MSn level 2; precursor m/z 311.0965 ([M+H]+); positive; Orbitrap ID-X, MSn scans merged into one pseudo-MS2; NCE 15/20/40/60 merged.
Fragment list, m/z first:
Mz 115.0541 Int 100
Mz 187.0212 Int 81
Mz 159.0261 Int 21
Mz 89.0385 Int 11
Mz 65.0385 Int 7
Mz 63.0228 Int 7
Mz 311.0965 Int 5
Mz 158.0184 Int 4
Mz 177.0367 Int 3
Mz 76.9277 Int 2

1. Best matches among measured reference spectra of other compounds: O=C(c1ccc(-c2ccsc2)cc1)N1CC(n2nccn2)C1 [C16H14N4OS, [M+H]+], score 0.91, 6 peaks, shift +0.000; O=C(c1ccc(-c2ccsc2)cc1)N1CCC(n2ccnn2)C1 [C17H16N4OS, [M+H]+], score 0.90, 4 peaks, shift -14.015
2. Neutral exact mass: 310.0888
3. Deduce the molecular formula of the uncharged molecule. C16H14N4OS
4. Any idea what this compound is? (3-(1H-1,2,3-triazol-1-yl)azetidin-1-yl)(4-(thiophen-2-yl)phenyl)methanone
5. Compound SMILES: O=C(c1ccc(-c2cccs2)cc1)N1CC(n2ccnn2)C1
